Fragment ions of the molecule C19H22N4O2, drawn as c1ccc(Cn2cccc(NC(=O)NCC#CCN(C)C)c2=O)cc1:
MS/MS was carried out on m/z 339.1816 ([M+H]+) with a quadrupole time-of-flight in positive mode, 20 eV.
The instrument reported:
91.054 16
113.108 37
139.087 15
201.103 100
227.082 45
294.124 14
339.182 28
